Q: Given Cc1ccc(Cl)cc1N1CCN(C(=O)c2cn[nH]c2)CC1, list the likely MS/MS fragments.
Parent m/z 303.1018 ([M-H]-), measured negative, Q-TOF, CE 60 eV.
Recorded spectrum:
65.9989	37
66.0227	25	C3H2N2-
67.0314	51	C3H3N2-
80.0384	11
94.0177	100
107.0252	39	C5H3N2O-
134.0356	33	C6H4N3O-
136.0527	18
Ion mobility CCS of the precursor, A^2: 180.5
